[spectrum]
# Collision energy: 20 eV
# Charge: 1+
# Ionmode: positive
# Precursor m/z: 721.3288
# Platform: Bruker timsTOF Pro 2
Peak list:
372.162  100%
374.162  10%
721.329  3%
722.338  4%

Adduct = [2M+Na]+
Formula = C19H27NO3S
Fragments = 372.162 C19H27NNaO3S+
